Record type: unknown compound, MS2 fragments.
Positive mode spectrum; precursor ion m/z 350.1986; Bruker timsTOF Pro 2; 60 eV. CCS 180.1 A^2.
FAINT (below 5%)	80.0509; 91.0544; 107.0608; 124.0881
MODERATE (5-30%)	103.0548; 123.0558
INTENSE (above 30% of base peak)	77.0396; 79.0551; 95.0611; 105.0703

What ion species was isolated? [M+H]+. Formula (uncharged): C20H23N5O. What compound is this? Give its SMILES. Cn1cc(CC(=O)N2CCc3c(ncn3CCc3ccccc3)C2)cn1.
